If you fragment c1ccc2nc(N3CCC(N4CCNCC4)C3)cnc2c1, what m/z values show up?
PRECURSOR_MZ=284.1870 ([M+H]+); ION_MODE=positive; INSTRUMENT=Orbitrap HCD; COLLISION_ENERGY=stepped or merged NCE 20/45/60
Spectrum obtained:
56.0495 7 C3H6N+
68.0495 4 C4H6N+
70.0651 9 C4H8N+
83.0604 3 C4H7N2+
87.0916 4 C4H11N2+
99.0917 24 C5H11N2+
111.0917 3 C6H11N2+
129.0448 17 C8H5N2+
131.0605 7 C8H7N2+
132.0684 3
145.0762 3
158.0714 16 C9H8N3+
169.0763 6 C11H9N2+
170.0715 11 C10H8N3+
172.0871 16 C10H10N3+
181.0764 7 C12H9N2+
183.0794 6 C11H9N3+
198.1027 74 C12H12N3+
284.1873 100 C16H22N5+
